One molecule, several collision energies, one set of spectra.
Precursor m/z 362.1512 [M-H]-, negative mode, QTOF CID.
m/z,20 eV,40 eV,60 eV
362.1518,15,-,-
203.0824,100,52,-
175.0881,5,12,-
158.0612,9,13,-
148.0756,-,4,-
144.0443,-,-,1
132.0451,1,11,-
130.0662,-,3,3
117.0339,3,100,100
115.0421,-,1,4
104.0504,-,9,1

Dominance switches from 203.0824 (C11H11N2O2-) to 117.0339 (C8H5O-) across the collision energy range.
Molecular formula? C21H21N3O3. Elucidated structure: C(=O)(NCc1cccc(C(=O)NCC)c1)c1oc(-c2ccccc2)nc1C.
